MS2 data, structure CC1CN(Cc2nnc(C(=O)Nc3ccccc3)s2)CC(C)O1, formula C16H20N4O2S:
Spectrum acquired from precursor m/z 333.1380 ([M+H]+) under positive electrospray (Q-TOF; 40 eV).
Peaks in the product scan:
intense (30-100%): [128.108 [C7H14NO+]]
moderate (5-30%): [110.097 [C7H12N+] 70.066 [C4H8N+]]
faint (0-5%): [86.060 [C4H8NO+] 84.081 [C5H10N+]]
